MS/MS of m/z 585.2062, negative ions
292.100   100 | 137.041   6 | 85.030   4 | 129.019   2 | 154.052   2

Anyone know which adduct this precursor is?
[2M-H]-
If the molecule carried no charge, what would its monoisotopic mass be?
293.1063
Neutral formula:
C15H16FNO4
Parent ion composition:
C30H31F2N2O8-
Peak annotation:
137.041 C8H6FO-; 85.030 C4H5O2-
Proper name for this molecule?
2-[2-(3-fluorophenyl)morpholine-4-carbonyl]cyclopropane-1-carboxylic acid
Enter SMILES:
O=C(O)C1CC1C(=O)N1CCOC(c2cccc(F)c2)C1
Which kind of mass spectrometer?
Bruker timsTOF Pro 2
CE:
20/40/60 eV combined
Collision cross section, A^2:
230.5
